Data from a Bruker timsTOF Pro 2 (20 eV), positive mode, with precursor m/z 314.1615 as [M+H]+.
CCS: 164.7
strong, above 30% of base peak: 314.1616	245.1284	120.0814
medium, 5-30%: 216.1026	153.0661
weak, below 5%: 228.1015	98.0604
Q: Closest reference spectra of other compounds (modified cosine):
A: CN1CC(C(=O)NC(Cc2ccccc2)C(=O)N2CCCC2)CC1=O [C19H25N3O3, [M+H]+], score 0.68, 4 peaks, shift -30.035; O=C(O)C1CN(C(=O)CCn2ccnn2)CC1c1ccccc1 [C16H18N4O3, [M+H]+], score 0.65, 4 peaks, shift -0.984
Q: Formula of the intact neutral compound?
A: C16H19N5O2
Q: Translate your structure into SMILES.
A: O=C1CCC(C(=O)NCc2ccc(Cn3cncn3)cc2)CN1
Q: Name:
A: 6-oxo-N-({4-[(1H-1,2,4-triazol-1-yl)methyl]phenyl}methyl)piperidine-3-carboxamide
